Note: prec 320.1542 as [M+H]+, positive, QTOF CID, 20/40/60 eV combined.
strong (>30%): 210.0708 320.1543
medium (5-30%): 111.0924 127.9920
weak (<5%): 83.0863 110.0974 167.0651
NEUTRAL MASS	319.1467
FRAGMENTS	210.0708 C9H12N3OS+; 127.9920 C3H2N3OS+; 111.0924 C6H11N2+
FORMULA	C15H21N5OS
RDBE	8
SMILES	N#CCCN(C(=O)Nc1nnc(C2CCCCC2)s1)C1CC1
